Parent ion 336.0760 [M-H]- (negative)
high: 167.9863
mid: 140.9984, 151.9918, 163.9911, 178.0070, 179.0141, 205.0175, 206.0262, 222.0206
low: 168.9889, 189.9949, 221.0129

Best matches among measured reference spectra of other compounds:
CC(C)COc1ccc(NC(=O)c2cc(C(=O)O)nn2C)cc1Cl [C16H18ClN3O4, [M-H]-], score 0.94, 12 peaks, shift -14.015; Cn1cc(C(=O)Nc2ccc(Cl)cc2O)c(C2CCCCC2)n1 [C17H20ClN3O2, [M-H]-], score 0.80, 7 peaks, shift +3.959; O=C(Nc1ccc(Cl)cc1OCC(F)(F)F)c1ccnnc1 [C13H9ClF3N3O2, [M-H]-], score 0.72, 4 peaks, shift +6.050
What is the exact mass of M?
337.0829
Formula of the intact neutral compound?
C15H16ClN3O4
Suggested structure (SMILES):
CCCOc1ccc(NC(=O)c2cc(C(=O)O)nn2C)cc1Cl
MS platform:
Bruker timsTOF Pro 2
Which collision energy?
40 eV
Collision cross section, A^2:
182.3
